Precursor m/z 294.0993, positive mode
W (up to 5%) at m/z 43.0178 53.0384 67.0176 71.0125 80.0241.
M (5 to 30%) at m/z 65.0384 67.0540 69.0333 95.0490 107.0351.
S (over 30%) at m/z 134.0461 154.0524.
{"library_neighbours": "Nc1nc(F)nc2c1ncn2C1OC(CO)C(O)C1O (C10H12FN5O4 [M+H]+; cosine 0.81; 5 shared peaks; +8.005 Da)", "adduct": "[M+H]+", "formula": "C12H12FN5O3", "smiles": "C#CC1(CO)OC(n2cnc3c(N)nc(F)nc32)CC1O", "name": "Islatravir", "instrument": "Orbitrap ID-X", "collision_energy": "NCE 60"}
